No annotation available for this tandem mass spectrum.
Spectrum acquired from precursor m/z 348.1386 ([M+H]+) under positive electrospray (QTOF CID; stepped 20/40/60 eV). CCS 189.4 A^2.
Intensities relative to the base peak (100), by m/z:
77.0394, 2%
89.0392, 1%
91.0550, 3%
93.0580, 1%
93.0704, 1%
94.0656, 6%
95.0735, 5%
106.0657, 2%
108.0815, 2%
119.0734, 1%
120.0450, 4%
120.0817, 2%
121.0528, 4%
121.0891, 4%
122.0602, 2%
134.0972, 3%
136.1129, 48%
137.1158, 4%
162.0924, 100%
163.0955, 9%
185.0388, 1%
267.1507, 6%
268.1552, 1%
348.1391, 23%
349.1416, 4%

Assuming [M+H]+, what neutral mass results? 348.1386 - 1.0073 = 347.1313 Da.
formula_candidates=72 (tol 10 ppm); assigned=C17H21N3O3S; error=+2.8 ppm; rdbe=9
Fragment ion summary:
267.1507 C17H19N2O+, loss of H3NO2S
162.0924 C10H12NO+, loss of C7H10N2O2S
136.1129 C9H14N+, loss of C8H8N2O3S
95.0735 C6H9N+, loss of C11H13N2O3S
94.0656 C6H8N+, loss of C11H14N2O3S
Cleavage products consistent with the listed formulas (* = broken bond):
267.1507 *Cc1ccc(NC(=O)c2cc(C)n(C3CC3)c2C)cc1
162.0924 *C(=O)c1cc(C)n(C2CC2)c1C
136.1129 *c1cc(C)n(C2CC2)c1C
95.0735 *c1cc(C)n(*)c1C
Output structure Cc1cc(C(=O)Nc2ccc(CS(N)(=O)=O)cc2)c(C)n1C1CC1, formula C17H21N3O3S.
